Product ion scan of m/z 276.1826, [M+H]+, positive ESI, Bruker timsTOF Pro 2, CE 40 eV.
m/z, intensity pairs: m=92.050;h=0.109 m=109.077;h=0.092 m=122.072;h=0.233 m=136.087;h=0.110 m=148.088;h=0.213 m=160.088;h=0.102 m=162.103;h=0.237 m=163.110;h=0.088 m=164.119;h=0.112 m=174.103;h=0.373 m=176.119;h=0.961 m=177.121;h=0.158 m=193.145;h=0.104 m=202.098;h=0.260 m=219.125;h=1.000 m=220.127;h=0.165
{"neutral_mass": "275.1746", "fragments": "219.125 C11H15N4O+, 176.119 C10H14N3+, 174.103 C10H12N3+", "formula": "C14H21N5O", "rdbe": "7", "smiles": "O=C(NC1CC1)N1CCCC(c2n[nH]c(C3CC3)n2)C1"}
